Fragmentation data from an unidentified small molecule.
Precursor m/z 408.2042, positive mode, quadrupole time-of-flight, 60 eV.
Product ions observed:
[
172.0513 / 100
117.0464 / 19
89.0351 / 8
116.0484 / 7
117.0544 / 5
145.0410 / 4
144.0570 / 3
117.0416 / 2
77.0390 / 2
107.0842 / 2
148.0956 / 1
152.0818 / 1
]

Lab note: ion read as [M+H]+, so M = 408.2042 - 1.0073 = 407.1969 Da.
Candidates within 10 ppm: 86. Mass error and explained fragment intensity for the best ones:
C19H26FN5O4 +0.1 ppm, 100%
C20H30N3O4P -1.2 ppm, 100%
C21H30ClN3O3 -1.6 ppm, 100%
C13H27FN9O3P +2.6 ppm, 100%
C22H25N5O3 +2.9 ppm, 100%
Fragment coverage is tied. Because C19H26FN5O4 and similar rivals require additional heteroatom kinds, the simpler C22H25N5O3 is chosen (+2.9 ppm; RDBE 13).
So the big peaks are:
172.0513 C9H6N3O+, loss of C13H20N2O2
144.0570 C8H6N3+, loss of C14H20N2O3
116.0484 C8H6N+, loss of C14H20N4O3
We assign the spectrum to N-(2,3-dimethylphenyl)-2-[N-(2-methoxyethyl)-1-(2-phenyl-2H-1,2,3-triazol-4-yl)formamido]acetamide, formula C22H25N5O3, SMILES COCCN(CC(=O)Nc1cccc(C)c1C)C(=O)c1cnn(-c2ccccc2)n1.
